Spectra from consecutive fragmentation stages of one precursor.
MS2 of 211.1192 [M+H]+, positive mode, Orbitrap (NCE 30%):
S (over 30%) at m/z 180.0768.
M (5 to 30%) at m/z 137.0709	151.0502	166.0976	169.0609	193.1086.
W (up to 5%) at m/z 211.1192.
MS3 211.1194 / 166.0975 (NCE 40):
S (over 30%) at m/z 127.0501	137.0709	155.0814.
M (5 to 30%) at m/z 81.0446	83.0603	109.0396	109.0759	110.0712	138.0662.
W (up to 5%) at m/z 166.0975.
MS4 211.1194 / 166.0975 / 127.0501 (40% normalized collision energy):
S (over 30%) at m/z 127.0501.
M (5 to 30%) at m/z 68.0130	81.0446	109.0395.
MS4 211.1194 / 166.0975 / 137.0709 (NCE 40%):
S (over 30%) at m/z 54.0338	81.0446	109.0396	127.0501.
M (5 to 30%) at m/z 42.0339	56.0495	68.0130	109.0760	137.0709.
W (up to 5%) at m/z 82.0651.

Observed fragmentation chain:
C9H15N4O2+, minus CH3NO gives C8H12N3O+, minus CH3N gives C7H9N2O+
Question: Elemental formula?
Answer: C9H14N4O2
Question: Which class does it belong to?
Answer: Organic acids and derivatives > Carboxylic acids and derivatives > Carboxylic acid derivatives
Question: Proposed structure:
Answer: CCn1cnc(C(=O)NC)c1C(=O)NC
Question: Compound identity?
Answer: Etimizol
